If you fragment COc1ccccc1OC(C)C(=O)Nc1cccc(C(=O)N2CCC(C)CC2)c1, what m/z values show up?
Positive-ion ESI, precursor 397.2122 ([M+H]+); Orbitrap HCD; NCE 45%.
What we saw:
{"data": [[55.054, 9, "C4H7+"], [83.086, 9, "C6H11+"], [95.049, 17, "C6H7O+"], [105.034, 42, "C7H5O+"], [120.045, 23, "C7H6NO+"], [121.065, 9, "C8H9O+"], [123.044, 16, "C7H7O2+"], [126.092, 11, "C7H12NO+"], [146.060, 11, "C9H8NO+"], [151.075, 37, "C9H11O2+"], [174.055, 42, "C10H8NO2+"], [218.141, 15, "C13H18N2O+"], [219.149, 86, "C13H19N2O+"], [231.161, 6], [245.165, 33, "C15H21N2O+"], [273.160, 100, "C16H21N2O2+"], [274.168, 10, "C16H22N2O2+"], [290.092, 19], [298.107, 18, "C17H16NO4+"]]}
